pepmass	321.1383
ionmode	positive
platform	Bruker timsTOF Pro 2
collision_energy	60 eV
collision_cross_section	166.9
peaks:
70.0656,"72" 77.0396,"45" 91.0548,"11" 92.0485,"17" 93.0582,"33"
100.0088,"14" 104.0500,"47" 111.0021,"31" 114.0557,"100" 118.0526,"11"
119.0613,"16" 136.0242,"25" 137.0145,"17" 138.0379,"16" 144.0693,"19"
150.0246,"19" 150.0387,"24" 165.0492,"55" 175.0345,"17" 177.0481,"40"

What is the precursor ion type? [M+H]+. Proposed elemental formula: C15H20N4O2S. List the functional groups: tertiary amine, carbamate, imidazole, thiazole. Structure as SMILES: CN(CCN1CCOC1=O)Cc1c(C2CC2)nc2sccn12.
